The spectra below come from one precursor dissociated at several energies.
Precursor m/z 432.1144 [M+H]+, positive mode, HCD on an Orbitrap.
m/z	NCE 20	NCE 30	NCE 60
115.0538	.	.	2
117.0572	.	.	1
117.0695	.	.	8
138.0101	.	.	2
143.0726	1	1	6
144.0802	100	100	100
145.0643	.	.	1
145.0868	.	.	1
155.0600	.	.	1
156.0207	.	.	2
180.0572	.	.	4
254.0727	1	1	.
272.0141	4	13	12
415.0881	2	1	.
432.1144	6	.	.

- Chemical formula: C21H22ClN3O3S
- Putative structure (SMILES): O=C(NCCc1c[nH]c2ccccc12)c1ccc(Cl)c(N2CCCCS2(=O)=O)c1
